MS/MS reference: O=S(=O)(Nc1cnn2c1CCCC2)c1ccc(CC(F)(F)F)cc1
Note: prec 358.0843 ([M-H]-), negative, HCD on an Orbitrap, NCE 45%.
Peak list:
weak [below 5%] | 139.0358 [C8H5F2-]	294.1219
medium [5-30%] | 63.9619 [O2S-]	68.9952 [CF3-]	175.0370	358.0839 [C15H15F3N3O2S-]
strong [above 30% of base peak] | 159.0421 [C8H6F3-]	223.0038
